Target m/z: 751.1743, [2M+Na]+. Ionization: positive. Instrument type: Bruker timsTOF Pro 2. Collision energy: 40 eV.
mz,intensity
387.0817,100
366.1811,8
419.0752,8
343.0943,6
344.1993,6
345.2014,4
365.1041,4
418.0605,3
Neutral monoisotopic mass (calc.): 364.0915
MolecularFormula: C17H20N2O3S2
